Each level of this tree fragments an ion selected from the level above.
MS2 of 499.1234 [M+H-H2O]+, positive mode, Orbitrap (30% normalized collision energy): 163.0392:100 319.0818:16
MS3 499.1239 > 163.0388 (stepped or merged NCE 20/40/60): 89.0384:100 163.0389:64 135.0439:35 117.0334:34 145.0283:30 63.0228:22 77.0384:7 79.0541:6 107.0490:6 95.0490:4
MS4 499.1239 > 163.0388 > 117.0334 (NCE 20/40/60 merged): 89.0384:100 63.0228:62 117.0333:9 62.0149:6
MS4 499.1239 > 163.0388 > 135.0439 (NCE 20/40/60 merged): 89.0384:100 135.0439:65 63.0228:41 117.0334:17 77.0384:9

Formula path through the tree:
C25H23O11+ -(C16H16O8)-> C9H7O3+ -(CH2O2)-> C8H5O+
C25H23O11+ -(C16H16O8)-> C9H7O3+ -(CO)-> C8H7O2+
Formula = C25H24O12
Class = Alcohols and polyols
Np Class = Shikimates and Phenylpropanoids > Phenylpropanoids (C6-C3)
Name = Dicaffeoylquinic acid
Smiles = O=C(C=Cc1ccc(O)c(O)c1)OC1CC(O)(C(=O)O)CC(OC(=O)C=Cc2ccc(O)c(O)c2)C1O
